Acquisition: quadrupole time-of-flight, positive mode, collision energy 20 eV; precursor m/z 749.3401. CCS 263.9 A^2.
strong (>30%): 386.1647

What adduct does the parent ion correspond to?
[2M+Na]+
Composition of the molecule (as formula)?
C22H22FN3O
Precursor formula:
C44H44F2N6NaO2+
